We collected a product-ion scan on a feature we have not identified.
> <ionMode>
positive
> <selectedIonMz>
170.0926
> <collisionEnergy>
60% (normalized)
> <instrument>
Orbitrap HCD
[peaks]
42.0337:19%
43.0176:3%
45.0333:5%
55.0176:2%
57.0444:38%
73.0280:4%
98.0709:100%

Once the [M+H]+ adduct is accounted for, M = 170.0926 - 1.0073 = 169.0853 Da.
The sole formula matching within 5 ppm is C7H11N3O2, at +1.2 ppm with RDBE 4.
Product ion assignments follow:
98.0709 C4H8N3+, loss of C3H4O2
73.0280 C3H5O2+, loss of C4H7N3
45.0333 C2H5O+, loss of C5H7N3O
43.0176 C2H3O+, loss of C5H9N3O
Parts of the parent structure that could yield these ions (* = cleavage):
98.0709 *n1nc(C)nc1C
73.0280 *CCC(=O)O
Our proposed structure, Cc1nc(C)n(CCC(=O)O)n1, matches the formula C7H11N3O2.
Similar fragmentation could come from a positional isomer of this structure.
